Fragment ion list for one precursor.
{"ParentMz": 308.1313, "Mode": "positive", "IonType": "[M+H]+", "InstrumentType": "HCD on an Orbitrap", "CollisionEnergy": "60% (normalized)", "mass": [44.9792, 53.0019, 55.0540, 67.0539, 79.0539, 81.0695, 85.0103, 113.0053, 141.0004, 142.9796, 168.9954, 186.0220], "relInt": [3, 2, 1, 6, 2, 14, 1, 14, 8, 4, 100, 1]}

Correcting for [M+H]+, the parent compound comes out at 308.1313 - 1.0073 = 307.1240 Da.
Of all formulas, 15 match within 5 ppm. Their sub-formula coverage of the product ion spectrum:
C14H23F2NS2 +0.1 ppm, 85%
C16H21NO3S -0.6 ppm, 100%
C9H21N7OS2 -2.9 ppm, 92%
C13H22FNO4S -4.3 ppm, 36%
Alternative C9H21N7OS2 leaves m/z 141.0004 unexplained; C16H21NO3S annotates it as C6H5O2S+.
Formula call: C16H21NO3S | -0.6 ppm | RDBE 7
Breaking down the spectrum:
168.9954 C7H5O3S+, loss of C9H17N
141.0004 C6H5O2S+, loss of C10H17NO
113.0053 C5H5OS+, loss of C11H17NO2
81.0695 C6H9+, loss of C10H13NO3S
67.0539 C5H7+, loss of C11H15NO3S
The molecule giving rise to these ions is CC1CC2CCCCC2N1C(=O)c1scc2c1OCCO2 (C16H21NO3S).
